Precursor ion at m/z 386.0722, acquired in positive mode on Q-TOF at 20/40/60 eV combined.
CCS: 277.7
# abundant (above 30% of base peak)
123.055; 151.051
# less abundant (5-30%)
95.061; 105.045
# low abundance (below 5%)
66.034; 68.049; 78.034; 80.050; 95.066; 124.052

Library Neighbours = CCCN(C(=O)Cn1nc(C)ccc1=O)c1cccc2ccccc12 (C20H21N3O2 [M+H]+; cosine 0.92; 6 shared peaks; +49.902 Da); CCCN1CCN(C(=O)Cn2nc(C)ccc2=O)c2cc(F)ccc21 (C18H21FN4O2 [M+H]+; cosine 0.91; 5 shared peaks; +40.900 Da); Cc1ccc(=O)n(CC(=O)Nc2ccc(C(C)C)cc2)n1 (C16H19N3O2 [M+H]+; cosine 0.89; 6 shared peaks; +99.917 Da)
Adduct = [M+H]+
Formula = C19H16ClN3O2S
Smiles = Cc1ccc(=O)n(CC(=O)Nc2ccc(Sc3ccccc3Cl)cc2)n1
